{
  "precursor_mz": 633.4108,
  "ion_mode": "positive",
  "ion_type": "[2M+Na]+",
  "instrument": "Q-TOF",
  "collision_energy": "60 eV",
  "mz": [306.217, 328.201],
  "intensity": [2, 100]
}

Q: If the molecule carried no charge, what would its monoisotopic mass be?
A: 305.2103
Q: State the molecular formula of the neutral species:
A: C17H27N3O2
Q: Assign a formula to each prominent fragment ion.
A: 328.201 C17H27N3NaO2+
Q: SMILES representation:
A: Cc1cc(NC(=O)C2CCC(O)CC2)nn1C1CCCCC1
